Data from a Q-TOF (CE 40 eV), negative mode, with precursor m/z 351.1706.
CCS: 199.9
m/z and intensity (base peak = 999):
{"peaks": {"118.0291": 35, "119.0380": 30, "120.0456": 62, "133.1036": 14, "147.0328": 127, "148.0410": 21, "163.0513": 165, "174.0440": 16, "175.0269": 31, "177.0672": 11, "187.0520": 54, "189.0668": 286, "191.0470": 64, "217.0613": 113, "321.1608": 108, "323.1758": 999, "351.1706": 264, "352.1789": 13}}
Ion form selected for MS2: [M-H]-. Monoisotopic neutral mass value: 352.1787. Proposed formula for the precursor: C21H23N2O3-. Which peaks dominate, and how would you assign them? 323.1758 C20H23N2O2-, 189.0668 C10H9N2O2-, 163.0513 C8H7N2O2-. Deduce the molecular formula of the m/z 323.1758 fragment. C20H23N2O2-. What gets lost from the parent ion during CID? CO (carbon monoxide) to 323.1758. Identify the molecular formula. C21H24N2O3. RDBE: 11. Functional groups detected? amide, lactam, benzene ring. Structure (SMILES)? CC(Cc1ccc(C(C)C)cc1)NC(=O)c1ccc2c(c1)OCC(=O)N2. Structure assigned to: 3-oxo-N-{1-[4-(propan-2-yl)phenyl]propan-2-yl}-3,4-dihydro-2H-1,4-benzoxazine-7-carboxamide.
